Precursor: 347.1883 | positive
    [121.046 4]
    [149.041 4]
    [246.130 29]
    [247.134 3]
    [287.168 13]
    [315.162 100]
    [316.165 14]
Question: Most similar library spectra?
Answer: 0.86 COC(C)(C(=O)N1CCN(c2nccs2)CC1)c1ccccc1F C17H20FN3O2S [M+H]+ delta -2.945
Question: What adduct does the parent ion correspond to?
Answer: [M+H]+
Question: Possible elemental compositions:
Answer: C20H27ClN2O (-0.5 ppm), C18H23FN4O2 (+1.5 ppm), C12H25F3N4O4 (-5.1 ppm), C11H28F2N6S2 (+7.3 ppm), C16H22F4N4 (+8.6 ppm); 45 CHNOPSFCl formulas within 10 ppm
Question: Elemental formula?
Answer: C18H23FN4O2
Question: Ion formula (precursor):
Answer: C18H24FN4O2+
Question: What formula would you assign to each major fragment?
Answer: 315.162 C17H20FN4O+; 287.168 C16H20FN4+; 246.130 C15H17FNO+
Question: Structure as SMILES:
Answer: COC(C)(C(=O)N1CCCC(Cn2cncn2)C1)c1ccccc1F
Question: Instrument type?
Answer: Bruker timsTOF Pro 2
Question: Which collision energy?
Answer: 20 eV
Question: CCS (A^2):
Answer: 177.1
